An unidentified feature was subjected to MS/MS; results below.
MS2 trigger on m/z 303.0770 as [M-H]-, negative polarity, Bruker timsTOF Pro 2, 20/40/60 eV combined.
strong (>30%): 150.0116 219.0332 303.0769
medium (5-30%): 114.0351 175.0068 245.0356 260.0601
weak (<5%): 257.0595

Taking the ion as [M-H]-, the neutral mass is 303.0770 + 1.0073 = 304.0843 Da.
Formula: C13H13ClN6O, +1.1 ppm, RDBE 10 (one of 62 candidates at 10 ppm).
Proposed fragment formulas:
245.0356 C10H6ClN6-, loss of C3H6O
219.0332 C11H8ClN2O-, loss of C2H4N4
175.0068 C9H4ClN2-, loss of C4H8N4O
150.0116 C8H5ClN-, loss of C5H7N5O
114.0351 C8H4N-, loss of C5H8ClN5O
Possible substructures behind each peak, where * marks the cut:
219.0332 *C(C)NC(=O)c1cc2cc(Cl)ccc2[nH]1
150.0116 *c1cc2cc(Cl)ccc2[nH]1
114.0351 *c1ccc2[nH]c(*)cc2c1
Final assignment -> 5-chloro-N-[1-(1-methyl-1H-1,2,3,4-tetrazol-5-yl)ethyl]-1H-indole-2-carboxamide, C13H13ClN6O, CC(NC(=O)c1cc2cc(Cl)ccc2[nH]1)c1nnnn1C
